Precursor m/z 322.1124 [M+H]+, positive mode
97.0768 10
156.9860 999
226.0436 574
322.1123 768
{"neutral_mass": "321.1044", "formula": "C16H17ClFN3O", "precursor_ion": "C16H18ClFN3O+", "rdbe": "9", "smiles": "Cc1n[nH]c(C)c1C1CCCN1C(=O)c1ccc(F)cc1Cl", "instrument": "Bruker timsTOF Pro 2", "collision_energy": "20 eV", "ccs": "172.4"}
